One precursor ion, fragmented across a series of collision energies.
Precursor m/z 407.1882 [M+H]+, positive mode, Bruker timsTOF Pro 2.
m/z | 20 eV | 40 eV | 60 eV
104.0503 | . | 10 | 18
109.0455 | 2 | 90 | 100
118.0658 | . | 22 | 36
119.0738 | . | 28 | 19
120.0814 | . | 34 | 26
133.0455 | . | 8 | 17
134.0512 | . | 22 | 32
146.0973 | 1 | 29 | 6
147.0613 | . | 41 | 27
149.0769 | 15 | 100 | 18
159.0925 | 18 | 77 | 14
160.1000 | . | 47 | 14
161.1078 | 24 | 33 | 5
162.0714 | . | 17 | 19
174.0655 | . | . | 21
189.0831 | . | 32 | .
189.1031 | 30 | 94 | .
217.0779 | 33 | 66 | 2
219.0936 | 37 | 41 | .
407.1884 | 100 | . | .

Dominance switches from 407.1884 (C23H24FN4O2+) to 109.0455 (C7H6F+) across the collision energy range.
1. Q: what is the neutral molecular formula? C23H23FN4O2
2. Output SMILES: O=C(c1nc(C2(c3cc(F)ccc3C)CC2)no1)N1CCN(c2ccccc2)CC1
